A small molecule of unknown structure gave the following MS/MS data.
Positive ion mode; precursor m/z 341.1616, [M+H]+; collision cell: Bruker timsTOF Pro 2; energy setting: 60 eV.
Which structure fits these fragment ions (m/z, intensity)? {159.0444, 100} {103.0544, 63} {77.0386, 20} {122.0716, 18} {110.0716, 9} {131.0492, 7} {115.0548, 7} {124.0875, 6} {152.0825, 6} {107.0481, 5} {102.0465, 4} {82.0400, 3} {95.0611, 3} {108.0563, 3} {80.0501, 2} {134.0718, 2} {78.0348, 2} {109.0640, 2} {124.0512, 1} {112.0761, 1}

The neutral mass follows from [M+H]+ as 341.1616 - 1.0073 = 340.1543 Da.
Q: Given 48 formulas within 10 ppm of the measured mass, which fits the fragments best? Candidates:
C11H20N10OS +0.3 ppm, 100%
C15H21FN4O4 -1.1 ppm, 100%
C18H20N4O3 +2.3 ppm, 100%
C16H25N2O4P -2.6 ppm, 100%
C13H21ClN8O +4.8 ppm, 100%
Candidate C18H20N4O3 preferred (+2.3 ppm, RDBE 11); candidates such as C11H20N10OS achieve the same coverage only with more heteroatom kinds.
Given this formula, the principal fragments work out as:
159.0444 C10H7O2+, loss of C8H14N4O
152.0825 C7H10N3O+, loss of C11H11NO2
131.0492 C9H7O+, loss of C9H14N4O2
124.0875 C6H10N3+, loss of C12H11NO3
122.0716 C6H8N3+, loss of C12H13NO3
115.0548 C9H7+, loss of C9H14N4O3
110.0716 C5H8N3+, loss of C13H13NO3
103.0544 C8H7+, loss of C10H14N4O3
77.0386 C6H5+, loss of C12H16N4O3; phenyl
Which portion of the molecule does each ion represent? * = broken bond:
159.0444 *C(=O)c1oc2ccccc2c1C
152.0825 *CC1OCCC1c1ncn[nH]1
131.0492 *c1oc2ccccc2c1C
110.0716 *CCC(*)c1ncn[nH]1
This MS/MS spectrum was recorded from o1c(C(=O)N(C)CC2OCCC2c2ncn[nH]2)c(C)c2ccccc12, which has the formula C18H20N4O3.
